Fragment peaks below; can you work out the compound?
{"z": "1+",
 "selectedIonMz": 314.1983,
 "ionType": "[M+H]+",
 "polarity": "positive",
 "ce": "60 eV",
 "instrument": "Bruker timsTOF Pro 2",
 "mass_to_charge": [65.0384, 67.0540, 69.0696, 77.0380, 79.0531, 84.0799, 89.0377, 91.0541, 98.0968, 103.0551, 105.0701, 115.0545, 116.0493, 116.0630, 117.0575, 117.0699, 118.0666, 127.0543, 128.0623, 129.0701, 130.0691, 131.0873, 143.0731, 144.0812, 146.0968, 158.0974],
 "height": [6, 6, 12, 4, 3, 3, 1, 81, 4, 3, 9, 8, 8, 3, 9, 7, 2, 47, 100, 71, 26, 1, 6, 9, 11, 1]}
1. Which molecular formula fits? C17H23N5O
2. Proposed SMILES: O=C(Cn1nnnc1CCCc1ccccc1)NCC1CCC1
